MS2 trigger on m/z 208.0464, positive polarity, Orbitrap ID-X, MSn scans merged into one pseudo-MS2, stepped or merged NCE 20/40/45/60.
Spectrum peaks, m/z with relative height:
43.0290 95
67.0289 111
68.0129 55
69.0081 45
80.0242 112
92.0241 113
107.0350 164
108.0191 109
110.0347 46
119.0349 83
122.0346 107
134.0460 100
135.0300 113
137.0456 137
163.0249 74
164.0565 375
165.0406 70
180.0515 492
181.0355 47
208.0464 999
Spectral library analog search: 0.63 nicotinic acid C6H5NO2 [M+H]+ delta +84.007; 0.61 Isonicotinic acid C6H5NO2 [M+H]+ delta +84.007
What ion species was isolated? [M+H]+
If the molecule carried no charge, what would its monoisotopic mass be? 207.0392
Which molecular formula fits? C7H5N5O3
Total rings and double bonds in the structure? 8
Biosynthetic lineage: Alkaloids > Pseudoalkaloids
Identified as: pterin-6-carboxylic acid
Enter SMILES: Nc1nc(=O)c2nc(C(=O)O)cnc2[nH]1
